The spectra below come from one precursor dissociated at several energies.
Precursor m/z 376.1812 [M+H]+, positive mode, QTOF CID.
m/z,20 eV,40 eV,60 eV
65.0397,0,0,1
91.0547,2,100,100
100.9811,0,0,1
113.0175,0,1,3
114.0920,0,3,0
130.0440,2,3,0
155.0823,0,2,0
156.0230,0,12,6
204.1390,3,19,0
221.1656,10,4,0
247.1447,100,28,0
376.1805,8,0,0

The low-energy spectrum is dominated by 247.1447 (C14H19N2O2+), the high-energy spectrum by 91.0547 (C7H7+).
- Main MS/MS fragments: 247.1447 C14H19N2O2+, 204.1390 C13H18NO+, 156.0230 C5H6N3OS+, 91.0547 C7H7+
- what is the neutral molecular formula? C18H25N5O2S
- SMILES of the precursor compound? CCc1nnc(NC(=O)NC2CN(Cc3ccccc3)CCC2CO)s1
